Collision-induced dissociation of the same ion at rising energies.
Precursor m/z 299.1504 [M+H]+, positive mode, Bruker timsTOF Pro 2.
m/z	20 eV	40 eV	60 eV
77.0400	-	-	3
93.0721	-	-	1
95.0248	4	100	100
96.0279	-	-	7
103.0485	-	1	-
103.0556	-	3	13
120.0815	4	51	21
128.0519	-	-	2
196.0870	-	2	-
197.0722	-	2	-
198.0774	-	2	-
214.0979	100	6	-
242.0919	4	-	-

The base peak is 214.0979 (C12H12N3O+) when the collision energy is low and 95.0248 (C4H3N2O+) when it is high.
Formula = C16H18N4O2
Smiles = O=C(NC(Cc1ccccc1)C(=O)NC1CC1)c1cc[nH]n1
